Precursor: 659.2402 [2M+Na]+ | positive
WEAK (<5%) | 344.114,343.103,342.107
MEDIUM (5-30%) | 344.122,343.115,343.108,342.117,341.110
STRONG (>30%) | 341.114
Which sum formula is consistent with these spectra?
C16H19ClN4O
Q: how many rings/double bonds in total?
9
MS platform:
Bruker timsTOF Pro 2
Collision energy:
20 eV
